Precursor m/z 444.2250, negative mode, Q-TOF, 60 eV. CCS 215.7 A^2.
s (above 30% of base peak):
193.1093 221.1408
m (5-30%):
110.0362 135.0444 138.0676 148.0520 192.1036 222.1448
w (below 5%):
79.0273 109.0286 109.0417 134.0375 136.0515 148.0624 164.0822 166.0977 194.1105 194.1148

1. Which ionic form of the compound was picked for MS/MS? [M+HCOO]-
2. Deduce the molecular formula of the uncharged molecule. C21H29N5O3
3. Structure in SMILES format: CCOc1cc(NC2CCN(C(=O)NCc3cc(C)cc(OC)c3)CC2)ncn1
4. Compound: 4-[(6-ethoxypyrimidin-4-yl)amino]-N-[(3-methoxy-5-methylphenyl)methyl]piperidine-1-carboxamide
